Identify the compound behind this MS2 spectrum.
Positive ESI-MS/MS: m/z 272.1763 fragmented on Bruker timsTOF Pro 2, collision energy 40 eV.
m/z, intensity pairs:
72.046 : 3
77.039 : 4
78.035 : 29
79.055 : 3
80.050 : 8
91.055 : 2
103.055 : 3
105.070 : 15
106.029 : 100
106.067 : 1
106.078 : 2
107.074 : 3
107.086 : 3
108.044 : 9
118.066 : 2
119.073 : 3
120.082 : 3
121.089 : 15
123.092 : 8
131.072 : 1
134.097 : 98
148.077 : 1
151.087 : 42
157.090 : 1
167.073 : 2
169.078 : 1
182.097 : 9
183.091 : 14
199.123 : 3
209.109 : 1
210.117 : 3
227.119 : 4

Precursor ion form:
[M+H]+
Which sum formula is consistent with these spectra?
C16H21N3O
Report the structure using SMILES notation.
Cc1cccc(N(C)Cc2ccc(C(=O)N(C)C)[nH]2)c1
